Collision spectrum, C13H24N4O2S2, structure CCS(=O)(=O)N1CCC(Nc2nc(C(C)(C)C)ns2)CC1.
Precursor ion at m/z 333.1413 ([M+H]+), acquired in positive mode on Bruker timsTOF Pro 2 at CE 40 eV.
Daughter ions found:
82.0665 | 72 [C5H8N+]
83.0740 | 48 [C5H9N+]
84.0819 | 1000 [C5H10N+]
112.1130 | 125
116.0537 | 146 [C5H10NS+]
122.0278 | 543 [C3H8NO2S+]
148.0441 | 32 [C5H10NO2S+]
158.0753 | 425 [C6H12N3S+]
170.0750 | 43 [C7H12N3S+]
174.0595 | 38 [C7H12NO2S+]
176.0751 | 375 [C7H14NO2S+]
333.1426 | 190 [C13H25N4O2S2+]
Collision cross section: 174.3
